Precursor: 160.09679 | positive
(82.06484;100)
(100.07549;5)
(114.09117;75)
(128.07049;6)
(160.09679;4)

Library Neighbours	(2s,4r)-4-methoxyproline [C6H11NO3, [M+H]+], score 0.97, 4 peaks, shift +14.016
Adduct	[M+H]+
Candidate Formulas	C7H13NO3 (-0.2 ppm)
Formula	C7H13NO3
Fragments	128.07049 C6H10NO2+; 114.09117 C6H12NO+; 82.06484 C5H8N+
Class	Organic acids and derivatives / Carboxylic acids and derivatives
Np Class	Alkaloids / Ornithine alkaloids
Name	(2S,4S)-4-Methoxy-1-methylpyrrolidine-2-carboxylic acid
Smiles	COC1CC(C(=O)O)N(C)C1
Reported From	Petiveria alliacea
Instrument	Orbitrap ID-X
Collision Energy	NCE 30
